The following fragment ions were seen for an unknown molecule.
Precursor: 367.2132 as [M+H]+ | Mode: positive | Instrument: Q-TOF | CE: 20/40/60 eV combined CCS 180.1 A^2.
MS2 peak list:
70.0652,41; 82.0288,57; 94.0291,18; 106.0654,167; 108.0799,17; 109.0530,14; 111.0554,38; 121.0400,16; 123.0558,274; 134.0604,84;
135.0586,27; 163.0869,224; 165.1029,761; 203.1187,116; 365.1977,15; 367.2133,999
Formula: C21H26N4O2
Smiles: CC(C(=O)N1CCC(Oc2cccnc2N2CCCC2)C1)c1cccnc1
